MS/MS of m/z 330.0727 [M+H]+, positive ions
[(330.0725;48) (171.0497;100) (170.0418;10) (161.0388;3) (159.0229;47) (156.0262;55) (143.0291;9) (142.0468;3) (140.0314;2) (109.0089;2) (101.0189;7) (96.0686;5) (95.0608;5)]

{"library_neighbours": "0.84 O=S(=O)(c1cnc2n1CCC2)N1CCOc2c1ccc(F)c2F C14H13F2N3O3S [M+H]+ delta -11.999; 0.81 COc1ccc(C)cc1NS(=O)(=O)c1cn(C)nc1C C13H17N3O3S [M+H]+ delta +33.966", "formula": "C13H13F2N3O3S", "groups": "aniline nitrogen, sulfonamide, benzene ring, imidazole, aryl fluoride", "smiles": "Cc1nc(S(=O)(=O)N2CCOc3c(F)ccc(F)c32)cn1C", "instrument": "Bruker timsTOF Pro 2", "collision_energy": "stepped 20/40/60 eV", "ccs": "169.8"}
